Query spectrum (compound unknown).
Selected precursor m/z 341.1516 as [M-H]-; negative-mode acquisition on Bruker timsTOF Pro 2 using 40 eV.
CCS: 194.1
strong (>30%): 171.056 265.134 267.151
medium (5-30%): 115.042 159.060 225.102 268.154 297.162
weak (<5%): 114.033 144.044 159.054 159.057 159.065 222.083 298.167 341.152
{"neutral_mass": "342.1580", "precursor_ion": "C19H21N2O4-", "fragments": "267.151 C17H19N2O-; 265.134 C17H17N2O-; 171.056 C10H7N2O-", "formula": "C19H22N2O4", "rdbe": "10", "groups": "carboxylic acid; amide; benzene ring; indole; piperidine", "smiles": "O=C(O)C1CCOC1C1CCN(C(=O)c2ccc3[nH]ccc3c2)CC1"}
